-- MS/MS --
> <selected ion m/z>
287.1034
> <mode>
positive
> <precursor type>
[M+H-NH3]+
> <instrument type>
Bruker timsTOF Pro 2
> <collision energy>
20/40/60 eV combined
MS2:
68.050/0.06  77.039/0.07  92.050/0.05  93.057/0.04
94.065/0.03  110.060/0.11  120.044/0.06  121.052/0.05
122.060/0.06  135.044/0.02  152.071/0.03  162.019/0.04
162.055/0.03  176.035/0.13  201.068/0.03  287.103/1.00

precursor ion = C15H15N2O4+
fragments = 176.035 C9H6NO3+, 122.060 C7H8NO+, 121.052 C7H7NO+, 120.044 C7H6NO+, 110.060 C6H8NO+, 92.050 C6H6N+, 77.039 C6H5+, 68.050 C4H6N+
diagnostic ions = 77.039 = phenyl
formula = C15H17N3O4
rdbe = 9
smiles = COc1ccc(C(N)=O)cc1NC(=O)Cc1c(C)noc1C
name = 3-[2-(3,5-dimethyl-1,2-oxazol-4-yl)acetamido]-4-methoxybenzamide
